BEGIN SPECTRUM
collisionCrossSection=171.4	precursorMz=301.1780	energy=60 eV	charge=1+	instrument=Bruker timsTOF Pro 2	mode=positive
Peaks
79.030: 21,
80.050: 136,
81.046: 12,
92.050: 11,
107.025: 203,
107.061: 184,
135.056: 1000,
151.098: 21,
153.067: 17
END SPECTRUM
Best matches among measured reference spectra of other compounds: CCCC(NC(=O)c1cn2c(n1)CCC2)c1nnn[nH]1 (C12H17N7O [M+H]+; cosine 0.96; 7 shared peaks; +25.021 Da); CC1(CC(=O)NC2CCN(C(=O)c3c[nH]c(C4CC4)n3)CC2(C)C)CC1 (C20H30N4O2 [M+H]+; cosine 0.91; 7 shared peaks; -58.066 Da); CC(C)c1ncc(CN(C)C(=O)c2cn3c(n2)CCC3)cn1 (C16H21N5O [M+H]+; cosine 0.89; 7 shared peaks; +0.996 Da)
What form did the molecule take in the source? [M+H]+
Which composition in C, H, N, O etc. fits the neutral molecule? C15H20N6O
Compound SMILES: CN(Cc1ccnc(N(C)C)n1)C(=O)c1cn2c(n1)CCC2
